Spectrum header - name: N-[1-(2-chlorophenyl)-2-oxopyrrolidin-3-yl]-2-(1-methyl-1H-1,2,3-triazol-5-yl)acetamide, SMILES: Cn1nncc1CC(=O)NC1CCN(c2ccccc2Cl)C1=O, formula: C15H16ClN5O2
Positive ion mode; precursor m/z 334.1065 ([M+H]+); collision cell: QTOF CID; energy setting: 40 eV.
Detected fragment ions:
<pre>
(68.0498 10.9)
(72.0442 8.4)
(94.0649 3.3)
(96.0447 23.4)
(113.0704 3.7)
(123.0922 3.2)
(124.0509 100.0)
(130.0661 11.5)
(131.0730 9.7)
(138.0109 21.2)
(139.0871 77.8)
(140.0266 75.9)
(151.0870 3.4)
(159.0678 3.6)
(166.0422 14.0)
(167.0933 4.8)
(194.0373 44.0)
</pre>
Collision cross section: 177.2
